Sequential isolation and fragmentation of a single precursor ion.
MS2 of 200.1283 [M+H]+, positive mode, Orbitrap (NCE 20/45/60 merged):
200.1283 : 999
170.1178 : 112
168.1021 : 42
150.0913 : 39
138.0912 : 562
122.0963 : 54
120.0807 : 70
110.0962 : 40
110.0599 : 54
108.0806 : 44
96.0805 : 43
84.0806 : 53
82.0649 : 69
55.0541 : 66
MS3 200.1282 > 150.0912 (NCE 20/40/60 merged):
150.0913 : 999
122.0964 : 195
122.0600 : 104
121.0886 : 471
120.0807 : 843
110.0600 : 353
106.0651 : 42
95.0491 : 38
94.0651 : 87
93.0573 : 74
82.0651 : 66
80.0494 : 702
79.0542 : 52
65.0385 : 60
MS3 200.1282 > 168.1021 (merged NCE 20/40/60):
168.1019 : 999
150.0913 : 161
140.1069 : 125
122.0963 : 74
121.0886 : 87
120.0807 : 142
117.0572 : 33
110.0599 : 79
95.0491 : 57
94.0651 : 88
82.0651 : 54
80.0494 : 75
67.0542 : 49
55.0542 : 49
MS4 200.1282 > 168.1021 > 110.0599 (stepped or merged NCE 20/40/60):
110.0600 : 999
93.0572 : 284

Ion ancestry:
C10H18NO3+ -(CH6O2)-> C9H12NO+
C10H18NO3+ -(CH4O)-> C9H14NO2+ -(C3H6O)-> C6H8NO+
- Give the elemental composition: C10H17NO3
- Deduced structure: COCC1(CO)C(=O)C2CCN1CC2
